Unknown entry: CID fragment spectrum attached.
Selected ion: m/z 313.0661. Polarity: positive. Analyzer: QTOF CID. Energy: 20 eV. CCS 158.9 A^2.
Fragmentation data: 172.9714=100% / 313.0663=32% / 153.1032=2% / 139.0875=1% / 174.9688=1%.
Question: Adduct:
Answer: [M+H]+
Question: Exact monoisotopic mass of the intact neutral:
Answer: 312.0586
Question: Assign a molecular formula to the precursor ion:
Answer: C12H18BrN4O+
Question: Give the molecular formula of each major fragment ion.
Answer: 172.9714 C5H6BrN2+
Question: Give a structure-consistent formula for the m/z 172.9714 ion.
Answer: C5H6BrN2+
Question: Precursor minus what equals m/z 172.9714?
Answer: C7H12N2O
Question: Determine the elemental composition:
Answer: C12H17BrN4O
Question: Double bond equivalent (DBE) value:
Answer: 6
Question: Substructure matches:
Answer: lactam, tertiary amine, piperidine, pyrazole, aryl bromide
Question: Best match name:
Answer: (4aR,7aS)-1-[(4-bromo-1-methyl-1H-pyrazol-5-yl)methyl]-octahydro-1H-pyrrolo[3,4-b]pyridin-5-one
Question: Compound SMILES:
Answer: Cn1ncc(Br)c1CN1CCCC2C(=O)NCC21
